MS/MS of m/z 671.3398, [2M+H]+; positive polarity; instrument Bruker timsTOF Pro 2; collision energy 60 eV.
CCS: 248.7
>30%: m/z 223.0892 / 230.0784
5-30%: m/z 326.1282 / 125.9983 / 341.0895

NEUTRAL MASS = 335.1667
FORMULA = C17H25N3O2S
FRAGMENTS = 223.0892 C11H15N2OS+
SMILES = CC(=O)N(C1CCC1)C1CCCN(C(=O)c2csnc2C)CC1
